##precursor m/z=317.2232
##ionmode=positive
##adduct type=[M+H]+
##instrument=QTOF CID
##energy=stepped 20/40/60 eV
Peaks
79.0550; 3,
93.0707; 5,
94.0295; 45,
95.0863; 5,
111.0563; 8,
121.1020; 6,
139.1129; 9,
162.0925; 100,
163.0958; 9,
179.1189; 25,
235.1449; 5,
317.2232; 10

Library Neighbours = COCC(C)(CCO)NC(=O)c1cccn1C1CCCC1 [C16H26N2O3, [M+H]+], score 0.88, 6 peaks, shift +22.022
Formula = C19H28N2O2
Fragments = 235.1449 C13H19N2O2+; 179.1189 C10H15N2O+; 162.0925 C10H12NO+; 139.1129 C9H15O+; 121.1020 C9H13+; 111.0563 C5H7N2O+; 95.0863 C7H11+; 94.0295 C5H4NO+
Groups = amide
Smiles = O=C(NC1CCOC2(CCCC2)C1)c1cccn1C1CCCC1
